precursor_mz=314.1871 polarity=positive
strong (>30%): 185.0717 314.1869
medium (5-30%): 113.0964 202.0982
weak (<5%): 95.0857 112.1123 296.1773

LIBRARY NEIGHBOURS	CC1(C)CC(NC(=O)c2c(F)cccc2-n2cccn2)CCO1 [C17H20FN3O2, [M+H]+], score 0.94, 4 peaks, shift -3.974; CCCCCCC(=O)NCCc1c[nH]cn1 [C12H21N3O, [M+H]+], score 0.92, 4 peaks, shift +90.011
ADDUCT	[M+H]+
CANDIDATE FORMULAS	C18H23N3O2 (+2.5 ppm), C17H28ClNO2 (-3.3 ppm), C14H29ClFNO3 (-6.9 ppm), C15H27N3O2S (-8.2 ppm); 25 CHNOPSFCl formulas within 10 ppm
FORMULA	C18H23N3O2
FRAGMENTS	202.0982 C11H12N3O+; 185.0717 C11H9N2O+; 113.0964 C7H13O+; 112.1123 C7H14N+
SMILES	Cc1cc(C(=O)NCC2(C)CCCCO2)ccc1-n1cccn1
INSTRUMENT	Bruker timsTOF Pro 2
COLLISION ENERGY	20 eV
CCS	180.9
